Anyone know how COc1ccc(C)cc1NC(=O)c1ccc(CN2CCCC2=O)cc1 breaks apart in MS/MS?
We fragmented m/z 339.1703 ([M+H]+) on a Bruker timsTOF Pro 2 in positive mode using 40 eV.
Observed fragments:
picco 202.087 int. 100; picco 174.092 int. 26; picco 89.039 int. 11; picco 91.055 int. 10; picco 105.034 int. 4; picco 146.097 int. 2; picco 98.060 int. 2; picco 132.081 int. 2; picco 134.060 int. 2
CCS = 190.4
